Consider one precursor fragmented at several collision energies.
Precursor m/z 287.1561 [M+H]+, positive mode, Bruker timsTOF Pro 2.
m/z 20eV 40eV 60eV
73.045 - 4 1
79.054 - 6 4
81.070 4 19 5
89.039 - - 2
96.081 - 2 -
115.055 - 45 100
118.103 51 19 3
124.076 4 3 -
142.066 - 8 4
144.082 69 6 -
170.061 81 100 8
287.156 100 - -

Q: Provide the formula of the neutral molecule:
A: C17H19FN2O
Q: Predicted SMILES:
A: O=C(c1ccc(-c2ccccc2)[nH]1)N1CCCC(CF)C1
Q: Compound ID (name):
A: 3-(fluoromethyl)-1-(5-phenyl-1H-pyrrole-2-carbonyl)piperidine
